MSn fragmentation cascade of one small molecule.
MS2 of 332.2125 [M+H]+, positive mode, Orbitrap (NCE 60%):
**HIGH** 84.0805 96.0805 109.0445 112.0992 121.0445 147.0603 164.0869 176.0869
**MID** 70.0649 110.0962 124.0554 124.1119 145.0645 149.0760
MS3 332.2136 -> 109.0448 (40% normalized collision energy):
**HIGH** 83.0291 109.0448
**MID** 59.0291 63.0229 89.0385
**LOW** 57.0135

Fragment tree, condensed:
C19H27FN3O+ -(C12H21N3O)-> C7H6F+
FORMULA: C19H26FN3O
SMILES: C1CCCN1C1CCN(C(C(=O)NC2CC2)c2ccc(F)cc2)C1
